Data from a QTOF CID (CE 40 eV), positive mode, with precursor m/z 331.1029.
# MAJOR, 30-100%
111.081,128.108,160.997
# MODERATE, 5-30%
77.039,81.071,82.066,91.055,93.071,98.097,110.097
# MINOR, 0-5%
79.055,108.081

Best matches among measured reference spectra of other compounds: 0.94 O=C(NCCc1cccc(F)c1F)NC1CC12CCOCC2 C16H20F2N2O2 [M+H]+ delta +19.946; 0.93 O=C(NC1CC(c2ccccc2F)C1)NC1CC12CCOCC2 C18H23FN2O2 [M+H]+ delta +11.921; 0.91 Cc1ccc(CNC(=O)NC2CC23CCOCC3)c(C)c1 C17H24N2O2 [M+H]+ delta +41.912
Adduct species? [M+H]+
Candidate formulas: C15H17ClF2N2O2 (+2.9 ppm), C16H12F2N4O2 (+8.5 ppm), C14H25Cl2FOS (-9.4 ppm); 75 CHNOPSFCl formulas within 10 ppm
Molecular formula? C15H17ClF2N2O2
What's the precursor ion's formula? C15H18ClF2N2O2+
What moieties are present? urea; benzene ring; aryl fluoride; aryl chloride
Suggested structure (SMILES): O=C(NCc1cc(F)c(Cl)cc1F)NC1CC12CCOCC2
